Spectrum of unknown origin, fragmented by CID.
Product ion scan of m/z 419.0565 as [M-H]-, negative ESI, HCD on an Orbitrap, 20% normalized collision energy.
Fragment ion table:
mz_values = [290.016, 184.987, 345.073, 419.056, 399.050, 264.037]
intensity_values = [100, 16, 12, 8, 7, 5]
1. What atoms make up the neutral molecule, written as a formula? C19H15ClF2N4OS
2. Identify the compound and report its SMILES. O=C(CSc1cc(NCc2ccc(Cl)cc2)ncn1)Nc1cc(F)ccc1F
